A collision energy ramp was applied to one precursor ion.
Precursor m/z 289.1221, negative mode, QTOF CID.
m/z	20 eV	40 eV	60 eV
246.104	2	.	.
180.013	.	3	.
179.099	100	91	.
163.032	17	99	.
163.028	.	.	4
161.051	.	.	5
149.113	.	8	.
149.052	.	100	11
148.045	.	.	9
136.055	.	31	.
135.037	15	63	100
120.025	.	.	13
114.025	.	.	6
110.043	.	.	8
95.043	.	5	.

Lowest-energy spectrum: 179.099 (C10H12FN2-) on top. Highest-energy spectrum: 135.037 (C7H4FN2-) on top.
Which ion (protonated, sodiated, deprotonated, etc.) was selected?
[M-H]-
Deduce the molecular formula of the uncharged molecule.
C13H15FN6O
Enter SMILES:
CN1CCCN(C(=O)Cn2cnnn2)c2ccc(F)cc21
